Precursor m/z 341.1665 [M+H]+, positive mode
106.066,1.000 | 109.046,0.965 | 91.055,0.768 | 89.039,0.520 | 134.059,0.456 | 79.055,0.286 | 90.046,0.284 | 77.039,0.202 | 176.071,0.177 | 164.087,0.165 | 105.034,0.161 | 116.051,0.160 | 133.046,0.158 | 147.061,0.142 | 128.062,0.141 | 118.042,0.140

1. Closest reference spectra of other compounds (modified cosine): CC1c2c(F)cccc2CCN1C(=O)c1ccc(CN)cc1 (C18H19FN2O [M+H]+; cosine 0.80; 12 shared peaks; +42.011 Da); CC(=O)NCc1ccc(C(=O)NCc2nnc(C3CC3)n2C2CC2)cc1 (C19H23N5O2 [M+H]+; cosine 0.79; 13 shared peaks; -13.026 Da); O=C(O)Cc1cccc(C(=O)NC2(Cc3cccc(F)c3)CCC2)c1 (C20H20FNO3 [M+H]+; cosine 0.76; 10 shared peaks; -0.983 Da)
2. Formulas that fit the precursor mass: C20H21FN2O2 (+1.5 ppm), C17H22F2N2O3 (-1.8 ppm), C10H19F3N8O2 (+2.7 ppm), C10H25ClN8OS (+9.3 ppm); 47 CHNOPSFCl formulas within 10 ppm
3. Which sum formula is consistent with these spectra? C20H21FN2O2
4. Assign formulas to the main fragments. 176.071 C10H10NO2+; 164.087 C10H11FN+; 133.046 C9H6F+; 109.046 C7H6F+; 90.046 C7H6+; 89.039 C7H5+; 79.055 C6H7+; 77.039 C6H5+
5. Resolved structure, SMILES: CC(=O)NCc1ccc(C(=O)N2CCCC2c2cccc(F)c2)cc1
6. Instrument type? Bruker timsTOF Pro 2
7. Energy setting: 60 eV
8. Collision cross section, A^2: 177.5
